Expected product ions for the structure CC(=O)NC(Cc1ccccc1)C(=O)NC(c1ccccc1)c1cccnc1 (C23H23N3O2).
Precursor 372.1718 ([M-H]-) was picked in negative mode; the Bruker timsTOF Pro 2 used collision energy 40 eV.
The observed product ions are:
78.0354 34 C5H4N-
102.0351 86 C7H4N-
103.0555 19 C8H7-
131.0499 16 C9H7O-
209.0722 47 C13H9N2O-
238.0986 43 C14H12N3O-
313.1367 100 C21H17N2O-
330.1631 28 C21H20N3O-
Collision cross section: 190.9
